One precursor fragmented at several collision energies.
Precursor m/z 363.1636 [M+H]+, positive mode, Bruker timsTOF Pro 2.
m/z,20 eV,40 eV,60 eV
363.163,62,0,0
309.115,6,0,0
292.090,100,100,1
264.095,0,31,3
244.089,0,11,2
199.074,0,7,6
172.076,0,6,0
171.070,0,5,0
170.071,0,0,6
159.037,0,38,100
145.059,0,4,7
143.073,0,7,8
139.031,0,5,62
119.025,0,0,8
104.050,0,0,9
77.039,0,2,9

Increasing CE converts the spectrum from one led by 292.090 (C14H12F2N3O2+) to one led by 159.037 (C6H5F2N2O+).
{"fragments": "292.090 C14H12F2N3O2+; 264.095 C13H12F2N3O+; 244.089 C13H11FN3O+; 159.037 C6H5F2N2O+", "formula": "C18H20F2N4O2", "smiles": "Cc1ccc(C(=O)NCC2CC2)cc1NC(=O)c1ccnn1CC(F)F"}
